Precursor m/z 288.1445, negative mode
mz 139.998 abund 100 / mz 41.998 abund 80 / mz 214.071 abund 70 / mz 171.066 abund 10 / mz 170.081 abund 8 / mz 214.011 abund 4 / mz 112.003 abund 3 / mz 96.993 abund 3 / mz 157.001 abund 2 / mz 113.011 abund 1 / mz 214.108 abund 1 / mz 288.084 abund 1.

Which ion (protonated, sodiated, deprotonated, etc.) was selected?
[M-H]-
Formula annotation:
C13H23NO6
Substructure-indicative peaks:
41.998 = cyanate
What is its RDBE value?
3
Class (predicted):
Organic acids and derivatives / Carboxylic acids and derivatives
SMILES:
CC(C)(C)OC(=O)NC(CC(=O)O)C(=O)OC(C)(C)C
Name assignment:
Boc-d-asp-otbu
Instrument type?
Orbitrap ID-X
Which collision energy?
NCE 20
